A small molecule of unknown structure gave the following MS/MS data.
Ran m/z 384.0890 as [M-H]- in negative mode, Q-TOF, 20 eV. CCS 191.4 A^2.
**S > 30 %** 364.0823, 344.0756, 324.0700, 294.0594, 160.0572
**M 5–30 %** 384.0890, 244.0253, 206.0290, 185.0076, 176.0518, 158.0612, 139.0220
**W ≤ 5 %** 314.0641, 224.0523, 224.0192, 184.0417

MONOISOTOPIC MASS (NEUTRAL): 385.0959. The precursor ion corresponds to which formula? C18H17F3NO3S-. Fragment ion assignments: 364.0823 C18H16F2NO3S-; 344.0756 C18H15FNO3S-; 324.0700 C18H14NO3S-; 176.0518 C10H7FNO-; 139.0220 C7H7OS-. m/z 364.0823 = C18H16F2NO3S-. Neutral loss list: FH (hydrogen fluoride) to 364.0823. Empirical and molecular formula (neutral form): C18H18F3NO3S. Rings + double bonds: 9. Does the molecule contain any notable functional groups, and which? amide, benzene ring, thiophene, trifluoromethyl. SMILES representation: Cc1ccc(CNC(=O)c2cc3c(s2)CCOC3)c(OCC(F)(F)F)c1.
